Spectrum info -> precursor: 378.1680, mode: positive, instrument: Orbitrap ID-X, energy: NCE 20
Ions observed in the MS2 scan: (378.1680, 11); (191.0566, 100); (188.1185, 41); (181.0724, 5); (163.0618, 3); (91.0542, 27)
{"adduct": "[M+H]+", "formula": "C19H19N7O2", "rdbe": "14", "smiles": "Cc1cc(NC(=O)Cn2cnc3c(cnn3C)c2=O)n(Cc2ccccc2)n1"}
